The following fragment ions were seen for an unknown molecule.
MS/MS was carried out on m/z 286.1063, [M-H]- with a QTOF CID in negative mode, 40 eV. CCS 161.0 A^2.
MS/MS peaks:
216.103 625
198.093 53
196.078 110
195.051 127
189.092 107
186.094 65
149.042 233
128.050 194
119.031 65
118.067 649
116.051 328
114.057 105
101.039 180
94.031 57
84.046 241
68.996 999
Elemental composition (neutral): C14H16F3NO2
Compound: N-(1,1,1-trifluoro-3-phenylpropan-2-yl)oxolane-3-carboxamide
Structural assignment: O=C(NC(Cc1ccccc1)C(F)(F)F)C1CCOC1
